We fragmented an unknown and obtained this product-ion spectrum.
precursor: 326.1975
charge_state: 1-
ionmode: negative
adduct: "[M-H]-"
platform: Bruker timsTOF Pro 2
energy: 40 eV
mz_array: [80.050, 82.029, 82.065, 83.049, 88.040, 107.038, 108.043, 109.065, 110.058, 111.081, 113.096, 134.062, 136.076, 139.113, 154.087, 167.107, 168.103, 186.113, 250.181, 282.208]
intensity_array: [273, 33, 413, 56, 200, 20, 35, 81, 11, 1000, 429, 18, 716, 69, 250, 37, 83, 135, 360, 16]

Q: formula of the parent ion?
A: C17H28NO5-
Q: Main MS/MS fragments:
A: 250.181 C15H24NO2-, 136.076 C8H10NO-, 113.096 C7H13O-, 111.081 C7H11O-, 82.065 C5H8N-
Q: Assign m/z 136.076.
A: C8H10NO-
Q: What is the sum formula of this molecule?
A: C17H29NO5
Q: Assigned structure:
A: COCC1(C(=O)O)CCN(C(=O)C(C)OC2CCCCCC2)C1
